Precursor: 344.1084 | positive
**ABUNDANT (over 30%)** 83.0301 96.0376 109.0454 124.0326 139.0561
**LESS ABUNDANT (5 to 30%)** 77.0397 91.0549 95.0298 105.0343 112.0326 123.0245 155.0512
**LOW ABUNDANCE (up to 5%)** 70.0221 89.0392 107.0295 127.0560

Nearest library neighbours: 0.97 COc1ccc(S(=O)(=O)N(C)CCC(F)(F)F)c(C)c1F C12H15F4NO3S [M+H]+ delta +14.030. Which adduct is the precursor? [M+H]+. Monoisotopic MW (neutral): 343.1002. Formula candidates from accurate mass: C9H22ClN7OS2 (-1.3 ppm), C14H18FN3O4S (+2.7 ppm), C11H18N7O2PS (+9.0 ppm); 77 CHNOPSFCl formulas within 10 ppm. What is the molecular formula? C14H18FN3O4S. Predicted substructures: methoxy; sulfonamide; benzene ring; aryl fluoride. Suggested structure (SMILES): COc1ccc(S(=O)(=O)Nc2nnc(C(C)(C)C)o2)c(C)c1F. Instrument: Bruker timsTOF Pro 2. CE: 60 eV.
